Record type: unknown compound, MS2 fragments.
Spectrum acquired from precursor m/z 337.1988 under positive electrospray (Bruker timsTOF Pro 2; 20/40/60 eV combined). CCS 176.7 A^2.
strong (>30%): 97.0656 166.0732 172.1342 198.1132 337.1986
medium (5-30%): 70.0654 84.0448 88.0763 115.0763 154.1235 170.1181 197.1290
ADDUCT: [M+H]+
FORMULA: C15H24N6O3
SMILES: CC1CN(C(=O)NCc2nnnn2C2CC2)CC2(CCCOC2)O1
